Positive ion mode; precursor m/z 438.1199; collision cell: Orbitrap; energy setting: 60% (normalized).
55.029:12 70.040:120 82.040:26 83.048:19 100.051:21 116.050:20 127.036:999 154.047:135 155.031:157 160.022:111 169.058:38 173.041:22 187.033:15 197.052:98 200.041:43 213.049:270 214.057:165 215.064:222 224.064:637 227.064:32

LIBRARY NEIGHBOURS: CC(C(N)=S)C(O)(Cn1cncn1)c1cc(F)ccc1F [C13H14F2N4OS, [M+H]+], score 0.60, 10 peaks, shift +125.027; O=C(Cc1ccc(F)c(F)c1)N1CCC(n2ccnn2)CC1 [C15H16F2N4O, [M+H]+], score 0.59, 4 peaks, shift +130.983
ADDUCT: [M+H]+
NEUTRAL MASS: 437.1122
FORMULA: C22H17F2N5OS
SMILES: C(#N)c1ccc(-c2csc(C(C)C(O)(Cn3cncn3)c3cc(F)ccc3F)n2)cc1
NAME: Isavuconazole
